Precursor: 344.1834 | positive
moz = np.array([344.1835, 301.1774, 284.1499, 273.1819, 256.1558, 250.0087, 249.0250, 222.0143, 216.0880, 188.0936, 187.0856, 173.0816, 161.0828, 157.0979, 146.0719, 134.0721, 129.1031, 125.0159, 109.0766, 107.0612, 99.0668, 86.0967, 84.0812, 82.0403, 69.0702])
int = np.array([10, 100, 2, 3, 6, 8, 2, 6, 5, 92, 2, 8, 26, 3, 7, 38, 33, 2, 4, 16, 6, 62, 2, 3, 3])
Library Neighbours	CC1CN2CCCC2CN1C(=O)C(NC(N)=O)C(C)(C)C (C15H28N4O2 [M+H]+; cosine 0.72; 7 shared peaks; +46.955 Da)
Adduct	[M+H]+
Candidate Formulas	C16H21N7O2 (+1.3 ppm), C14H26N5O3P (-3.5 ppm), C11H21F4N7O (+5.1 ppm), C20H25NO4 (-6.5 ppm); 41 CHNOPSFCl formulas within 10 ppm
Formula	C16H21N7O2
Fragments	301.1774 C15H21N6O+, 188.0936 C9H10N5+, 134.0721 C7H8N3+, 129.1031 C6H13N2O+, 86.0967 C5H12N+
Smiles	CCCCC(NC(N)=O)c1nc(-c2cnn3c(C)cc(C)nc23)no1
Instrument	Bruker timsTOF Pro 2
Collision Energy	stepped 20/40/60 eV
Ccs	181.7
